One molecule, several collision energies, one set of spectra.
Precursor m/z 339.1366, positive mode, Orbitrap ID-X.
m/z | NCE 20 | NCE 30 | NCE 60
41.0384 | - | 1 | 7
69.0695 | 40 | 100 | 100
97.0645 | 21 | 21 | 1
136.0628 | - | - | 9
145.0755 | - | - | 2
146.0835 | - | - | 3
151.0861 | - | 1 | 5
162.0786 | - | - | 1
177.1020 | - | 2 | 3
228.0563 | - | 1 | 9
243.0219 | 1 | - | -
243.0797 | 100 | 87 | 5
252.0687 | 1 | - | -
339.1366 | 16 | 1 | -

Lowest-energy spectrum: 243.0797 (C10H15N2O3S+) on top. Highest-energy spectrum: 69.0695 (C5H9+) on top.
{"adduct": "[M+H]+", "fragments": "243.0797 C10H15N2O3S+, 97.0645 C6H9O+, 69.0695 C5H9+", "formula": "C16H22N2O4S", "smiles": "COc1ccc(N2CCCS2(=O)=O)cc1NC(=O)C1CCCC1"}
